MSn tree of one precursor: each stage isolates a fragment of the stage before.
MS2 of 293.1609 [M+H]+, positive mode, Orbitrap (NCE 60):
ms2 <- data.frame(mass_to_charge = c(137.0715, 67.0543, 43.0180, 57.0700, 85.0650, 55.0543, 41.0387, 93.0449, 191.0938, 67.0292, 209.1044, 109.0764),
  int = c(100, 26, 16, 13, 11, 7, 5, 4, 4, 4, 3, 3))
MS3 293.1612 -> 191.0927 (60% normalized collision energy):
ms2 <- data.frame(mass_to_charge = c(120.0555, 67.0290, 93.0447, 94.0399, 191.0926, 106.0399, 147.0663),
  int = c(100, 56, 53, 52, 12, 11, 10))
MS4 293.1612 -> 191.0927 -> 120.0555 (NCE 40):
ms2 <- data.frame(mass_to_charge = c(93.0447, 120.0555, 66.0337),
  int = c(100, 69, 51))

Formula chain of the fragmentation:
C14H21N4O3+ -(C5H10O2)-> C9H11N4O+ -(C3H5NO)-> C6H6N3+
{"formula": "C14H20N4O3", "smiles": "C1CN(c2cc(C(=O)NCC3CCCO3)ncn2)CCO1"}
